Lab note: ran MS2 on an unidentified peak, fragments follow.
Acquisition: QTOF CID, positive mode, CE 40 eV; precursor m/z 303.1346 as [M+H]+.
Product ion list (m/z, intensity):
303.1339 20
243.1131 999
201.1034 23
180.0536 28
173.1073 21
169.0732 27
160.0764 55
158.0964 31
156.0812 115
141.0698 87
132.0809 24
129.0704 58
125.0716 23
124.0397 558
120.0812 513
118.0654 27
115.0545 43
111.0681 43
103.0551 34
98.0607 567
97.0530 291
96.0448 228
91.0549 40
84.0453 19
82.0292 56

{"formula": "C16H18N2O4", "name": "methyl 2-[(2,4-dimethyl-1,3-oxazol-5-yl)formamido]-3-phenylpropanoate", "smiles": "COC(=O)C(Cc1ccccc1)NC(=O)c1oc(C)nc1C"}
